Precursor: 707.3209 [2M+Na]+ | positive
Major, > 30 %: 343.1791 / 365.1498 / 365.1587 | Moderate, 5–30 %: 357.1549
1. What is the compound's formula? C16H21F3N4O
2. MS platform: Bruker timsTOF Pro 2
3. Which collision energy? stepped 20/40/60 eV
4. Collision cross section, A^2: 238.7
